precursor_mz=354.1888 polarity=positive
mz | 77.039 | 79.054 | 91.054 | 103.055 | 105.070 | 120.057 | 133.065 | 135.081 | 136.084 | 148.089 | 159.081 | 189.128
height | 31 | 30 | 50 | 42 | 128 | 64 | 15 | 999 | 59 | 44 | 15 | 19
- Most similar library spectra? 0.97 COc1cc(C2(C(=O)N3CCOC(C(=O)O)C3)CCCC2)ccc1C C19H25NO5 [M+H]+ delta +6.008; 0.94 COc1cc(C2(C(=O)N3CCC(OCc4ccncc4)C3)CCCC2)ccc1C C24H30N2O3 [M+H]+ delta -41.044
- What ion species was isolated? [M+H]+
- What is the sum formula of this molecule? C19H25F2NO3
- What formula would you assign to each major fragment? 135.081 C9H11O+, 120.057 C8H8O+, 105.070 C8H9+
- Diagnostic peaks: 77.039 = phenyl
- Structure, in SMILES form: COc1cc(C2(C(=O)N3CCC(OC(F)F)C3)CCCC2)ccc1C
- Record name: (3S)-3-(difluoromethoxy)-1-[1-(3-methoxy-4-methylphenyl)cyclopentanecarbonyl]pyrrolidine
- MS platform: Bruker timsTOF Pro 2
- Which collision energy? 60 eV
